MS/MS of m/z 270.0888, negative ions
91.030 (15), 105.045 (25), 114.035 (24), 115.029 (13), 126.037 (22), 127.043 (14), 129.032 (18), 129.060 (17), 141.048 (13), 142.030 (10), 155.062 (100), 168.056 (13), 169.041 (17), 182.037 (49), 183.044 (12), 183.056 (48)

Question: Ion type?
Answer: [M-H]-
Question: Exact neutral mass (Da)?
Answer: 271.0957
Question: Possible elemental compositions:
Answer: C14H13N3O3 (+1.4 ppm), C11H17ClF3NO (+3.7 ppm), C10H17F3NO2P (+4.3 ppm), C13H18ClNO3 (-5.3 ppm), C6H18ClN7OS (-7.9 ppm); 25 CHNOPSFCl formulas within 10 ppm
Question: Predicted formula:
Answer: C14H13N3O3
Question: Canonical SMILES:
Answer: CC(C)n1ncc2c(C(=O)O)cc(-c3ccco3)nc21
Question: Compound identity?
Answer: 6-(furan-2-yl)-1-(propan-2-yl)-1H-pyrazolo[3,4-b]pyridine-4-carboxylic acid
Question: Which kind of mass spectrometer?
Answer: Bruker timsTOF Pro 2
Question: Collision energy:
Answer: 60 eV
Question: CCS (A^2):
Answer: 168.4
